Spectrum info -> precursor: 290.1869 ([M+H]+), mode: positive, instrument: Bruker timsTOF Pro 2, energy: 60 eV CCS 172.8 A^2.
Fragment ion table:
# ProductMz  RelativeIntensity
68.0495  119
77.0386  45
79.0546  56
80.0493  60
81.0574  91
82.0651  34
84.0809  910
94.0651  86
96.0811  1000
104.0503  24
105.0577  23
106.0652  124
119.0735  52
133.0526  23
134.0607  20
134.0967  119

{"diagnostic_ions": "84.0809 = tetrahydropyridinium (piperidine type), 77.0386 = phenyl", "formula": "C16H23N3O2", "groups": "amide, tertiary amine, benzene ring, piperidine", "smiles": "C(=O)(CN1CCCCC1C(N)=O)Nc1ccc(CC)cc1"}
